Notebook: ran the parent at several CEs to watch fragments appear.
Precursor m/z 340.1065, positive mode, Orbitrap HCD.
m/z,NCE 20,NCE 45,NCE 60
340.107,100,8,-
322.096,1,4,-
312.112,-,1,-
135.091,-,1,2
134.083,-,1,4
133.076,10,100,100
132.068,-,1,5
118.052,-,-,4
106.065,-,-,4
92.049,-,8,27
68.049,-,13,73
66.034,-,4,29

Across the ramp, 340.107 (C16H14F4N3O+) is the base peak at the low end and 133.076 (C8H9N2+) at the high end.
ADDUCT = [M+H]+
FRAGMENTS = 133.076 C8H9N2+; 92.049 C6H6N+
FORMULA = C16H13F4N3O
SMILES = Cc1cc(C(=O)Nc2cccc(C(F)(F)F)c2F)nc(C2CC2)n1
NAME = 2-Cyclopropyl-N-[2-fluoro-3-(trifluoromethyl)phenyl]-6-methylpyrimidine-4-carboxamide
